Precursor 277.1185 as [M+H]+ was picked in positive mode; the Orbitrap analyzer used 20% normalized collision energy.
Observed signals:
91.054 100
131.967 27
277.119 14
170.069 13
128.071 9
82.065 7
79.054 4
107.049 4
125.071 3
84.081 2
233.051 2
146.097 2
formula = C14H16N2O4
diagnostic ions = 91.054 = benzyl/tropylium, 84.081 = tetrahydropyridinium (piperidine type)
smiles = O=C(O)C1CCC2CN1C(=O)N2OCc1ccccc1
